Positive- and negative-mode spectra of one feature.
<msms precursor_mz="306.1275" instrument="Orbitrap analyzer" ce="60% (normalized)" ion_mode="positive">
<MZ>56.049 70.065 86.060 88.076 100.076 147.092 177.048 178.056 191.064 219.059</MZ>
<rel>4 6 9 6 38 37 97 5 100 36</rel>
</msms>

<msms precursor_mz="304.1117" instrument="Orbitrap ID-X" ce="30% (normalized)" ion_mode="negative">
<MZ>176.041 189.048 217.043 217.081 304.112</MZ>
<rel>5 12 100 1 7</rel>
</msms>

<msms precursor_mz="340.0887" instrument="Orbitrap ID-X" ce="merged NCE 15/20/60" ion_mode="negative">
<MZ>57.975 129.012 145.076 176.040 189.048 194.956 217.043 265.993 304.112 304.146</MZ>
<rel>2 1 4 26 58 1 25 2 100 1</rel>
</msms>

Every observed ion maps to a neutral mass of 305.1202 from 306.1275 as [M+H]+; 305.1190 from 304.1117 as [M-H]-; 305.1193 from 340.0887 as [M+Cl]-.
- Give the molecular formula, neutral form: C15H19N3O2S
- Base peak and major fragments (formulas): from the [M+H]+ precursor, 219.059 C11H11N2OS+; 191.064 C10H11N2S+; 177.048 C9H9N2S+; 147.092 C9H11N2+; 100.076 C5H10NO+
- Annotation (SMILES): Cc1ccc2[nH]c(SCC(=O)N3CCOCC3)nc2c1C
- Exam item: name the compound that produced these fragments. 2-(4,5-Dimethyl-1H-benzoimidazol-2-ylsulfanyl)-1-morpholin-4-yl-ethanone
